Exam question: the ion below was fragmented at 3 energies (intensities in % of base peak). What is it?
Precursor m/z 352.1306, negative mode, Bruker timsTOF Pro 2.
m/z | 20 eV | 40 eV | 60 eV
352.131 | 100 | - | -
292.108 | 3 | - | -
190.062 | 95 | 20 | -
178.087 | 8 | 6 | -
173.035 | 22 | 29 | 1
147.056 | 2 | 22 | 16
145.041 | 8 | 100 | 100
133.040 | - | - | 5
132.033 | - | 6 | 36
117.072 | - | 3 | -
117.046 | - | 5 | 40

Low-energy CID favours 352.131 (C19H18N3O4-), whereas high-energy CID favours 145.041 (C8H5N2O-).
- Adduct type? [M-H]-
- Interpreted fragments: 190.062 C9H8N3O2-; 173.035 C9H5N2O2-; 147.056 C8H7N2O-; 145.041 C8H5N2O-; 132.033 C7H4N2O-; 117.046 C7H5N2-
- MolecularFormula: C19H19N3O4
- Any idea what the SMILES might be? Cc1ccc(C(CC(=O)O)NC(=O)Cn2c(=O)[nH]c3ccccc32)cc1
